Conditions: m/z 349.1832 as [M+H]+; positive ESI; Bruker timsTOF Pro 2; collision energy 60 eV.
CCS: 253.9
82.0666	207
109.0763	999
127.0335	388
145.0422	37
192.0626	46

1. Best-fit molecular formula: C18H22F2N4O
2. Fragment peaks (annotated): 127.0335 C7H5F2+; 109.0763 C6H9N2+; 82.0666 C5H8N+
3. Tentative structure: CC(NC1CCCN(Cc2ccc(F)cc2F)C1=O)c1ccnn1C
4. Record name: 1-[(2,4-difluorophenyl)methyl]-3-{[1-(1-methyl-1H-pyrazol-5-yl)ethyl]amino}piperidin-2-one
